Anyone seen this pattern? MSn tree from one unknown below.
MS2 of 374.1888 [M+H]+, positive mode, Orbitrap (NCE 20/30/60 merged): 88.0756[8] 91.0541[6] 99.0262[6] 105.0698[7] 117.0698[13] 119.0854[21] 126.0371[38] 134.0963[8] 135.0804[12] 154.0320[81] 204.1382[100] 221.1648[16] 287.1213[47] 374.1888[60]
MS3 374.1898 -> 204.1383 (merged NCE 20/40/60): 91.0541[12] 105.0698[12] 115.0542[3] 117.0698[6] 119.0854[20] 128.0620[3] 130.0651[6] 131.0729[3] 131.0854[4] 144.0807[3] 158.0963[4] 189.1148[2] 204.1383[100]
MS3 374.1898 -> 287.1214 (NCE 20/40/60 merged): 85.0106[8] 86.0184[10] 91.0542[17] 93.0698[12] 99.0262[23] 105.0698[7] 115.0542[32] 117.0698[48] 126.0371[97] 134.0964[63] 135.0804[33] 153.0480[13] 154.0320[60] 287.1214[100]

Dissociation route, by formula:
C20H28N3O2S+ -(C7H10N2OS)-> C13H18NO+
C20H28N3O2S+ -(C4H9NO)-> C16H19N2OS+
Formula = C20H27N3O2S
Smiles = CCc1csc(CC(=O)NC(CN2CCOCC2)c2ccc(C)cc2)n1
